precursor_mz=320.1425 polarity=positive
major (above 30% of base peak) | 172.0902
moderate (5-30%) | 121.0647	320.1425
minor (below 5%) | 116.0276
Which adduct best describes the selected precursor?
[M+H]+
Determine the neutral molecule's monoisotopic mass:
319.1354
Formulas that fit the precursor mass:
C16H21N3O2S (-0.7 ppm), C14H23FNO4P (+1.1 ppm), C14H15F2N7 (-1.5 ppm), C13H19F2N3O4 (+2.7 ppm), C11H21F4N3OS (+3.4 ppm); 22 CHNOPSFCl formulas within 5 ppm
Formula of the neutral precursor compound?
C16H21N3O2S
Determine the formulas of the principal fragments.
172.0902 C7H14N3S+; 121.0647 C8H9O+
Proposed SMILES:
COc1ccccc1CC(=O)Nc1nnc(CC(C)(C)C)s1
MS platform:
Orbitrap ID-X
CE:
30% (normalized)
